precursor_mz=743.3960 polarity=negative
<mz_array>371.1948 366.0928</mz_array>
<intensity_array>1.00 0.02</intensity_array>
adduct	[2M-H]-
neutral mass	372.2025
formula	C19H27F3N2O2
precursor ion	C38H53F6N4O4-
instrument	Bruker timsTOF Pro 2
collision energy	20 eV
ccs	265.1
